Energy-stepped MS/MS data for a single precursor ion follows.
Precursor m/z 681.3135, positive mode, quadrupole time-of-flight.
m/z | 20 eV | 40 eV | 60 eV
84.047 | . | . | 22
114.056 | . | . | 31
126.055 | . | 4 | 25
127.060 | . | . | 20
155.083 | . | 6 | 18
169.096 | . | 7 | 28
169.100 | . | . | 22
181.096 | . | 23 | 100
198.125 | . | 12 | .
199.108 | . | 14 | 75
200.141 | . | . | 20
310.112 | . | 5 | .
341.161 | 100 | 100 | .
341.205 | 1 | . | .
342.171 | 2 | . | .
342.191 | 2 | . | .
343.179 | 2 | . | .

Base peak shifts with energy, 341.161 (C18H21N4O3+) first, then 181.096 (C9H13N2O2+) at the top of the ramp.
1. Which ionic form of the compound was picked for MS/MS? [2M+H]+
2. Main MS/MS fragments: 341.161 C18H21N4O3+, 198.125 C9H16N3O2+, 181.096 C9H13N2O2+, 169.096 C8H13N2O2+, 155.083 C7H11N2O2+, 126.055 C6H8NO2+, 114.056 C5H8NO2+
3. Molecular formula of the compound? C18H20N4O3
4. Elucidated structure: CNC(=O)C1CC(=O)N(C2CN(C(=O)Cc3cccc(C#N)c3)C2)C1
